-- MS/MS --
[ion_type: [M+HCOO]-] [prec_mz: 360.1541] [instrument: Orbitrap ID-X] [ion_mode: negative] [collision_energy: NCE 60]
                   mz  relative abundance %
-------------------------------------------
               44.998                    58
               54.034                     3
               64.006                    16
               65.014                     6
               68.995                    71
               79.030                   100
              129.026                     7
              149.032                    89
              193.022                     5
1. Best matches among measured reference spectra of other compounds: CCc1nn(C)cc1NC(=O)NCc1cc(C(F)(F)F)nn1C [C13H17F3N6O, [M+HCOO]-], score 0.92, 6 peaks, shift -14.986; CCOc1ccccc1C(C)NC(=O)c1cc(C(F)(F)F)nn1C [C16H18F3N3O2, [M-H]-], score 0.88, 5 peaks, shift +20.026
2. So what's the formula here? C15H20F3N3O
3. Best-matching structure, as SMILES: CC(NC(=O)c1cc(C(F)(F)F)nn1C)C1CC2CCC1C2
